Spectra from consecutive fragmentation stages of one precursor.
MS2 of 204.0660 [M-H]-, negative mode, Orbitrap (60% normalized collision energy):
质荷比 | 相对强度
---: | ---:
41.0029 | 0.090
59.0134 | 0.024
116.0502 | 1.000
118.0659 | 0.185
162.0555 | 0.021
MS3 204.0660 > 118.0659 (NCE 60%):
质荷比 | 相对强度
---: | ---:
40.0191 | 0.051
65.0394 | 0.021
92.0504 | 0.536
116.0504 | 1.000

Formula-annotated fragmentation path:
C11H10NO3- -(C3H2O3)-> C8H8N-
1. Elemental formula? C11H11NO3
2. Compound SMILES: CC(=O)N1c2ccccc2CC1C(=O)O
